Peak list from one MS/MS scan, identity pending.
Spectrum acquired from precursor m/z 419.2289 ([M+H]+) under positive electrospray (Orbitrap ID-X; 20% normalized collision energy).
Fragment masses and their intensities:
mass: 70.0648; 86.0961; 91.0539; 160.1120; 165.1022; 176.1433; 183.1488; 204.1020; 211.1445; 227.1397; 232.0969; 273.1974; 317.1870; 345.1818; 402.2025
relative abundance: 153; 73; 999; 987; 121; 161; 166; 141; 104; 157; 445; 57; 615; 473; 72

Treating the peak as [M+H]+ leaves a neutral of 419.2289 - 1.0073 = 418.2216 Da.
Within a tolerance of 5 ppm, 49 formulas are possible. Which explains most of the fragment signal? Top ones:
C21H30N4O5 0.0 ppm, 100%
C19H32F2N4O2S +0.5 ppm, 100%
C14H30N10O3S -1.6 ppm, 91%
C15H31N8O4P +2.5 ppm, 91%
Tied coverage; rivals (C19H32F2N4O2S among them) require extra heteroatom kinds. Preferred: C21H30N4O5, 0.0 ppm, RDBE 9.
Major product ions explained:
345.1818 C19H25N2O4+, loss of C2H6N2O
317.1870 C18H25N2O3+, loss of C3H6N2O2
232.0969 C13H14NO3+, loss of C8H17N3O2
160.1120 C11H14N+, loss of C10H17N3O5
91.0539 C7H7+, loss of C14H24N4O5; benzyl/tropylium
The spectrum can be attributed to Z-Pro-leu-gly-NH2, C21H30N4O5, CC(C)CC(NC(=O)C1CCCN1C(=O)OCc1ccccc1)C(=O)NCC(N)=O.
